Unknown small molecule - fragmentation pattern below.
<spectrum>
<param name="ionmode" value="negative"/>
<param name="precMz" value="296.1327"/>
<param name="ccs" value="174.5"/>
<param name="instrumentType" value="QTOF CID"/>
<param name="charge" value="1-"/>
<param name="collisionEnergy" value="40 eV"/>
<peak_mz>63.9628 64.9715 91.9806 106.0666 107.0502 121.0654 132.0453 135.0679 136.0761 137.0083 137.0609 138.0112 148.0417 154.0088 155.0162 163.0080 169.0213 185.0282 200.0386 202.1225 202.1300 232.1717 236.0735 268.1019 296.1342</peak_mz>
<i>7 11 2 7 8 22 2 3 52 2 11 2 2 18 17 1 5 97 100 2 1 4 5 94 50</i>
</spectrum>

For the [M-H]- case the neutral comes to 296.1327 + 1.0073 = 297.1400 Da.
With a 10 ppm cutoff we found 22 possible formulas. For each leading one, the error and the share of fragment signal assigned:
C15H23NO3S +0.4 ppm, 98%
C13H17F2N5O -0.5 ppm, 90%
C16H16FN5 +3.4 ppm, 91%
C9H24N5O2PS +3.8 ppm, 94%
C8H20FN7O2S +5.6 ppm, 98%
Equal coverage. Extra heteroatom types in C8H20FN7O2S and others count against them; C15H23NO3S stands (+0.4 ppm, RDBE 5).
Identify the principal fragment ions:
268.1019 C13H18NO3S-, loss of ethylene (C2H4)
200.0386 C8H10NO3S-, loss of C7H12
185.0282 C8H9O3S-, loss of C7H13N
155.0162 C7H7O2S-, loss of C8H15NO
154.0088 C7H6O2S-, loss of C8H16NO
121.0654 C8H9O-, loss of C7H13NO2S
107.0502 C7H7O-, loss of C8H15NO2S
64.9715 HO2S-, loss of C15H21NO
63.9628 O2S-, loss of C15H22NO
Verdict: CCC1(CNS(=O)(=O)c2cccc(COC)c2)CCC1 (formula C15H23NO3S).
